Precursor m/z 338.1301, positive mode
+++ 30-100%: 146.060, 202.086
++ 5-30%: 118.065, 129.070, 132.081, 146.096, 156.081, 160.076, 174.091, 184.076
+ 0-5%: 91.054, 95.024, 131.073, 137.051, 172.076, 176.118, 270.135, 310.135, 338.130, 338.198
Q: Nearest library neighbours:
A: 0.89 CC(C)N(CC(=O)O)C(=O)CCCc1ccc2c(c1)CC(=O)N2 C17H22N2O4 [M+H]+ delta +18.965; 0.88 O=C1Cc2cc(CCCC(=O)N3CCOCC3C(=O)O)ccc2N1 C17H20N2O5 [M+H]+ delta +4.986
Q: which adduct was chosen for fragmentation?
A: [M+H]+
Q: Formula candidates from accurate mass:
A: C19H16FN3O2 (+0.5 ppm), C13H22Cl2FN5 (-2.4 ppm), C14H17ClFN7 (+3.0 ppm), C10H22ClF2N3O5 (+3.6 ppm), C15H25Cl2NO3 (+5.0 ppm); 31 CHNOPSFCl formulas within 5 ppm
Q: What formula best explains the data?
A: C19H16FN3O2
Q: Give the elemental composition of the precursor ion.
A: C19H17FN3O2+
Q: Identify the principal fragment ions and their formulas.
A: 184.076 C12H10NO+, 156.081 C11H10N+, 146.060 C9H8NO+
Q: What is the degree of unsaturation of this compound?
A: 13
Q: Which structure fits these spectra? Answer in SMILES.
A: O=C1Cc2cc(CCCc3nc(-c4ccc(F)cc4)no3)ccc2N1
Q: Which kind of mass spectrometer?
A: Orbitrap ID-X
Q: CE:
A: stepped or merged NCE 20/30/60
